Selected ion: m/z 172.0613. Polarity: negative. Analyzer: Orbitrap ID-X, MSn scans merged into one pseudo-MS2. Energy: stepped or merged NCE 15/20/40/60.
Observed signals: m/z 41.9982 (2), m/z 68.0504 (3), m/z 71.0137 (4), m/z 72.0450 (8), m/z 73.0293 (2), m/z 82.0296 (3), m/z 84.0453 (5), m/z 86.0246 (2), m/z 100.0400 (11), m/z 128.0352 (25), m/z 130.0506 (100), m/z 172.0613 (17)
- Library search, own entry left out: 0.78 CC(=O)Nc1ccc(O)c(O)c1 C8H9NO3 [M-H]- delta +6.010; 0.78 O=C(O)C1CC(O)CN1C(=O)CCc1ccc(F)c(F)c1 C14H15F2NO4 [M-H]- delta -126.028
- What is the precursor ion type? [M-H]-
- Candidate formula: C7H11NO4
- Hallmark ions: 41.9982 = cyanate
- Likely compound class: Organic acids and derivatives > Carboxylic acids and derivatives > Amino acids, peptides, and analogues
- Library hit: Oxaceprol
- SMILES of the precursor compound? CC(=O)N1CC(O)CC1C(=O)O
